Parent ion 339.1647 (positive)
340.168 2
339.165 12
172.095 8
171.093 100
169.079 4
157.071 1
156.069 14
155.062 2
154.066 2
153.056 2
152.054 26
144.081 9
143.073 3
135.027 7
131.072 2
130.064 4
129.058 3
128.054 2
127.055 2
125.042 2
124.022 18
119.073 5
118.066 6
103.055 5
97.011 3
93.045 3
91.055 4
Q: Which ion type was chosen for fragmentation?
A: [M+H]+
Q: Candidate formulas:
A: C10H22F4N4O4 (-0.9 ppm), C19H22N4S (+2.7 ppm), C11H23F5N4S (+3.1 ppm), C18H24ClFN2O (+3.9 ppm), C19H19FN4O (+9.3 ppm); 46 CHNOPSFCl formulas within 10 ppm
Q: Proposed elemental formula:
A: C19H22N4S
Q: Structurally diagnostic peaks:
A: 91.055 = benzyl/tropylium
Q: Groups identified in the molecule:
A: secondary amine; benzene ring; pyrazole; thiazole
Q: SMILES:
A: CC(NCc1cnc(C2CCC2)s1)c1ccccc1-n1cccn1
Q: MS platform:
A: Bruker timsTOF Pro 2
Q: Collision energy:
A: stepped 20/40/60 eV
Q: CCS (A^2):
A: 184.1
